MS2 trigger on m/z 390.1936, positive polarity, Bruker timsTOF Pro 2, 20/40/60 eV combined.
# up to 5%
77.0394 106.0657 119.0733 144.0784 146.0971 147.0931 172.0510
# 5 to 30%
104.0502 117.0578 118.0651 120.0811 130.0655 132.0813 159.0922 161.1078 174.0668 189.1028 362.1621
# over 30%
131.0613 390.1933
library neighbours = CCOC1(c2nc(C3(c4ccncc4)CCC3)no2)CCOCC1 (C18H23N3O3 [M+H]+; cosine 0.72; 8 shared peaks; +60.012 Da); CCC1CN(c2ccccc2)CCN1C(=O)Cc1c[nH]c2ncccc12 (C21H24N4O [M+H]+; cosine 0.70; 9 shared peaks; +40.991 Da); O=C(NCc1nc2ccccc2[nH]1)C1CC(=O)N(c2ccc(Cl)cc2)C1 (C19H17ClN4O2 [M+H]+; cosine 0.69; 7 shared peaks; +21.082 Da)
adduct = [M+H]+
formula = C22H23N5O2
neutral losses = C2H4 (ethylene) to 362.1621
smiles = O=C(c1nc(C2(c3ccncc3)CCC2)no1)N1CCN(c2ccccc2)CC1
